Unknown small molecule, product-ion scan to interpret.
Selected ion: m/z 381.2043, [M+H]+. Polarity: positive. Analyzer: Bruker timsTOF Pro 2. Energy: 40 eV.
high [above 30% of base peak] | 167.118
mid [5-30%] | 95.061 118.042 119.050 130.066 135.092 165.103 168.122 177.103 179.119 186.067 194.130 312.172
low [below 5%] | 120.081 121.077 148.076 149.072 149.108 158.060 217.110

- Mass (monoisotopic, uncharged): 380.1961
- Best-matching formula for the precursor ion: C20H25N6O2+
- Precursor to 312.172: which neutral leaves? C2H3N3
- what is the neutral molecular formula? C20H24N6O2
- Structure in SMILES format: Cn1nccc1C1OCCCC1CNC(=O)c1ccc(Cn2ccnn2)cc1
